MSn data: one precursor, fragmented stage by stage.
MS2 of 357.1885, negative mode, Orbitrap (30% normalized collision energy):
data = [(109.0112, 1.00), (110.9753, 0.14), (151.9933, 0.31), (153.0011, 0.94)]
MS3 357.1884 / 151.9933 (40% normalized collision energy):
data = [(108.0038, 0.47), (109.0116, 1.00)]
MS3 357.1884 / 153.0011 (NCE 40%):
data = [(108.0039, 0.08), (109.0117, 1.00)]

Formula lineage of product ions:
C22H29O2S-, minus C15H25 gives C7H4O2S-
C22H29O2S-, minus C15H24 gives C7H5O2S-
Question: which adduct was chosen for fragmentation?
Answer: [M-H]-
Question: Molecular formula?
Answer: C22H30O2S
Question: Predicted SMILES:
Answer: CC(C)=CCCC(C)=CCCC(C)=CCSc1ccccc1C(=O)O
Question: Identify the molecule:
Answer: Salirasib
